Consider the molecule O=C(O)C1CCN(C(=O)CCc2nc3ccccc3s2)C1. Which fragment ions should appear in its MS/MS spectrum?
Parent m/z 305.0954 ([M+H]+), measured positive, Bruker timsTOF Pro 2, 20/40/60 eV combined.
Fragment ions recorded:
dominant [30-100%]: 148.0222, 162.0382, 190.0330. intermediate [5-30%]: 109.0114, 305.0962.
